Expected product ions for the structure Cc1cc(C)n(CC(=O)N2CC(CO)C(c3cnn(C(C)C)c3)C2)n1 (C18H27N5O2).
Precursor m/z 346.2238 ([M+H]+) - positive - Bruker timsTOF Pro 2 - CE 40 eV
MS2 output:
109.0768: 100% <C6H9N2+> | 133.0768: 15% <C8H9N2+> | 304.1773: 9% <C15H22N5O2+> | 346.2255: 9% <C18H28N5O2+> | 121.0766: 8% <C7H9N2+> | 123.0923: 7% <C7H11N2+> | 166.0987: 6% <C8H12N3O+> | 107.0609: 6% <C6H7N2+>
CCS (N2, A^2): 193.9
